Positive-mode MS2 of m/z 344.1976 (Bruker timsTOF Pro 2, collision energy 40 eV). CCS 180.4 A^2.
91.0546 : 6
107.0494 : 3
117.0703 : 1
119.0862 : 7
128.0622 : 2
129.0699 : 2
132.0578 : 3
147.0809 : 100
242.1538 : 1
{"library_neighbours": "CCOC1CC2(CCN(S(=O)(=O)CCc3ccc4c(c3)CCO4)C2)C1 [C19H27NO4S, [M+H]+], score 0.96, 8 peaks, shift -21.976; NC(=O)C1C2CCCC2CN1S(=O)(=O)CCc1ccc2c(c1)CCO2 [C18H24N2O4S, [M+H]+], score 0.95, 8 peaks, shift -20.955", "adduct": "[M+H]+", "neutral_mass": "343.1896", "formula": "C19H25N3O3", "fragments": "147.0809 C10H11O+, 119.0862 C9H11+, 107.0494 C7H7O+, 91.0546 C7H7+", "smiles": "Cc1noc(CC2(O)CCCN(CCc3ccc4c(c3)CCO4)C2)n1"}
